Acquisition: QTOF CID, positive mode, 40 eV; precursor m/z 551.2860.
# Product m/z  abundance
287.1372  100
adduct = [2M+Na]+
formula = C14H20N2O3
precursor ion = C28H40N4NaO6+
fragments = 287.1372 C14H20N2NaO3+
